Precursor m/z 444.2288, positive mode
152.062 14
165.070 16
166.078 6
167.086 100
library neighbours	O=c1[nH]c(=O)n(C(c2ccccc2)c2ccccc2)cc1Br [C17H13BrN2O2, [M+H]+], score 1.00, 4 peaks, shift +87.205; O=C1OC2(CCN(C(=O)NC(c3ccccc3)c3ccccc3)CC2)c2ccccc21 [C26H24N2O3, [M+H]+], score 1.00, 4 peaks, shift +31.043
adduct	[M+H]+
neutral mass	443.2209
candidate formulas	C27H29N3O3 (+1.4 ppm), C24H36ClF2NS (-2.2 ppm), C23H33F3NO2P (+3.2 ppm), C18H36Cl2FN5O2 (-3.4 ppm), C13H31F5N7O2P (+4.1 ppm); 61 CHNOPSFCl formulas within 5 ppm
formula	C27H29N3O3
precursor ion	C27H30N3O3+
fragments	167.086 C13H11+, 166.078 C13H10+, 165.070 C13H9+
smiles	CCOc1ccc(N2CC(CNC(=O)NC(c3ccccc3)c3ccccc3)CC2=O)cc1
instrument	Orbitrap ID-X
collision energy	60% (normalized)
